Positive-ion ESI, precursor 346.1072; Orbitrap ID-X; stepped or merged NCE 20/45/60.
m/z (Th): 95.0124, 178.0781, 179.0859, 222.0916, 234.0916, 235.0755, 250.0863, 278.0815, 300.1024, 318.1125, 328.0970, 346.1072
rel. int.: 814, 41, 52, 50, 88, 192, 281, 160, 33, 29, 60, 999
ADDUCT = [M+H]+
PRECURSOR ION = C21H16NO4+
FRAGMENTS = 250.0863 C16H12NO2+, 235.0755 C16H11O2+, 95.0124 C5H3O2+
FORMULA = C21H15NO4
GROUPS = amide, benzene ring, furan
SMILES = c1(-c2ccc(NC(=O)c3ccco3)cc2C)cc2ccccc2oc1=O
NAME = N-[3-methyl-4-(2-oxo-2H-chromen-3-yl)phenyl]-2-furamide
